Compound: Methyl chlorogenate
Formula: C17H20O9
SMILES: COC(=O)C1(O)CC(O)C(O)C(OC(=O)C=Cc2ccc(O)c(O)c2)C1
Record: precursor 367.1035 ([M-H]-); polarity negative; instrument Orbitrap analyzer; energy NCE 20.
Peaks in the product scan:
135.045	116	C8H7O2-
161.024	38	C9H5O3-
179.035	455	C9H7O4-
191.056	33	C7H11O6-
367.101	999
